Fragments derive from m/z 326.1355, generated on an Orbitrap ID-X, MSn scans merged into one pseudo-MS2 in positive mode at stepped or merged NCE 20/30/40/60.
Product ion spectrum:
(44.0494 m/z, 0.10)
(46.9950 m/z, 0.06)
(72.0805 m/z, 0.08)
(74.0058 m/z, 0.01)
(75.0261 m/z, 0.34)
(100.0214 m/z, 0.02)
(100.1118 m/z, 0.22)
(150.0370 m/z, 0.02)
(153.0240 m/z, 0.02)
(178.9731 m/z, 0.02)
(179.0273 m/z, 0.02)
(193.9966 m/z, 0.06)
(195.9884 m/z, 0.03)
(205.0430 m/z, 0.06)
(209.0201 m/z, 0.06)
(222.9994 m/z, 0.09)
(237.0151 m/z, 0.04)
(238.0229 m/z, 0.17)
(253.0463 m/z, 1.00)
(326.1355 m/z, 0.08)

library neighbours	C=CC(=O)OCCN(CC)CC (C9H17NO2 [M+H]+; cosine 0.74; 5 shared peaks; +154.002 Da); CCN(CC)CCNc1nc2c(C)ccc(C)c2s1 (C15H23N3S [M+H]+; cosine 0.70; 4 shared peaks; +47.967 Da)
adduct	[M+H]+
candidate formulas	C15H23N3OS2 (-0.1 ppm), C8H20F4N5O2P (-2.6 ppm), C10H18F3N7S (-4.4 ppm); 22 CHNOPSFCl formulas within 5 ppm
formula	C15H23N3OS2
fragments	253.0463 C11H13N2OS2+; 238.0229 C10H10N2OS2+; 222.9994 C9H7N2OS2+; 100.1118 C6H14N+; 44.0494 C2H6N+
rdbe	6
smiles	CSc1nc(OCCN(CC)CC)c2c(C)c(C)sc2n1
